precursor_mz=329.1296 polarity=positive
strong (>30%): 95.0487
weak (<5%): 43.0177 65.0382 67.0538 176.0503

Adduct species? [M+H]+
Mass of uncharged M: 328.1223
Identify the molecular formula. C18H17FN2O3
Main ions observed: 95.0487 C6H7O+, 67.0538 C5H7+, 43.0177 C2H3O+
Which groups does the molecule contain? amide, benzene ring, furan, aryl fluoride
Write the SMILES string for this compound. Cc1ccc(CNC(=O)CCc2conc2-c2ccc(F)cc2)o1
Name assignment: 3-[3-(4-FLUOROPHENYL)-1,2-OXAZOL-4-YL]-N-[(5-METHYLFURAN-2-YL)METHYL]PROPANAMIDE
Instrument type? Orbitrap ID-X
Energy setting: 60% (normalized)
